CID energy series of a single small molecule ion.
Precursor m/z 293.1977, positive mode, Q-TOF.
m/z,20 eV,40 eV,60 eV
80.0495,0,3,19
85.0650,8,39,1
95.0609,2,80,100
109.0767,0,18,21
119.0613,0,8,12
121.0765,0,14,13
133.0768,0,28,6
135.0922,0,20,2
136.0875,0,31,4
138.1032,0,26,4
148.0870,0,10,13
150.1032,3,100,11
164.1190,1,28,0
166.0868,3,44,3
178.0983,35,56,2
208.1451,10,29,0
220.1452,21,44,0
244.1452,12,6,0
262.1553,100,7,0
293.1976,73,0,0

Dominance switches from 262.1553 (C14H20N3O2+) to 95.0609 (C5H7N2+) across the collision energy range.
Adduct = [M+H]+
Fragments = 262.1553 C14H20N3O2+, 244.1452 C14H18N3O+, 220.1452 C12H18N3O+, 208.1451 C11H18N3O+, 178.0983 C9H12N3O+, 166.0868 C9H12NO2+, 164.1190 C9H14N3+, 150.1032 C8H12N3+
Formula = C15H24N4O2
Smiles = C1(NC2CCCOC2)CCC(=O)N(C)C1c1ccnn1C
